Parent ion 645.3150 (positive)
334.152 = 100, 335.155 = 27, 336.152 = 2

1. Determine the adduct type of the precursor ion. [2M+Na]+
2. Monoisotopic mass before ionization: 311.1634
3. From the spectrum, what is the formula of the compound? C18H21N3O2
4. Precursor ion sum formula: C36H42N6NaO4+
5. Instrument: Bruker timsTOF Pro 2
6. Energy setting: 20/40/60 eV combined
7. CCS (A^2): 237.8
